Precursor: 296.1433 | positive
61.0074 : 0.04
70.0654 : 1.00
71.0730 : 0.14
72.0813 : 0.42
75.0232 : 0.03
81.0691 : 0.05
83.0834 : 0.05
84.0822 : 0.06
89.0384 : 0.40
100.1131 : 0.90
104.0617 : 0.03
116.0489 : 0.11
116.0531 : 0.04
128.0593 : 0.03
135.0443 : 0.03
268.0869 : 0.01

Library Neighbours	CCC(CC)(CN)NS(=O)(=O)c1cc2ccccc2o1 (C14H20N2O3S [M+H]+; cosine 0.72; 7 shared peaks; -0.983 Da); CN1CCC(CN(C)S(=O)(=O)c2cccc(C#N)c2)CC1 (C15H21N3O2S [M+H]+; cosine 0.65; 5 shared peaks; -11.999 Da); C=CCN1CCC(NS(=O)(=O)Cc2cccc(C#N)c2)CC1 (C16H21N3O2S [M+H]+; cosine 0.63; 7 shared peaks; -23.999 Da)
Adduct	[M+H]+
Neutral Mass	295.1354
Formula	C14H21N3O2S
Groups	primary amine; nitrile; sulfonamide; benzene ring
Name	N-[3-(aminomethyl)pentan-3-yl]-4-cyano-2-methylbenzene-1-sulfonamide
Smiles	CCC(CC)(CN)NS(=O)(=O)c1ccc(C#N)cc1C
Instrument	Bruker timsTOF Pro 2
Collision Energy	60 eV
Ccs	174.2
